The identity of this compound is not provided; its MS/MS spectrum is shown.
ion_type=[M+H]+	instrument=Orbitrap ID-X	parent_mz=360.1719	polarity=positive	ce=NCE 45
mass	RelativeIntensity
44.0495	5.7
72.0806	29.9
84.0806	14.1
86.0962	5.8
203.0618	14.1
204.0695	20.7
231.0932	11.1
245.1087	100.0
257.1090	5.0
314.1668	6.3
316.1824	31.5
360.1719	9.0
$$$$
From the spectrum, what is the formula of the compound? C19H22FN3O3
Identify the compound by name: Enrofloxacin
SMILES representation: CCN1CCN(c2cc3c(cc2F)c(=O)c(C(=O)O)cn3C2CC2)CC1
